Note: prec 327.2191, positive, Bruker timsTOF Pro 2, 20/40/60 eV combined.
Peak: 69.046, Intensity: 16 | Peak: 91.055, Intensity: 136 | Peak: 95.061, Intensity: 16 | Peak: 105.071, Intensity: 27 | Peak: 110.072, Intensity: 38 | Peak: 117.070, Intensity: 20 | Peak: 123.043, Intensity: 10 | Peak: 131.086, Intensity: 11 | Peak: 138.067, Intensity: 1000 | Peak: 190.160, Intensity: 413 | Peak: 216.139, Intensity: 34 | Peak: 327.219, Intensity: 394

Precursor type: [M+H]+
Which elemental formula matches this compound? C19H26N4O
Identify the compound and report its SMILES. Cc1cnn(C)c1NC(=O)N1CCC(C)(C)C(c2ccccc2)C1
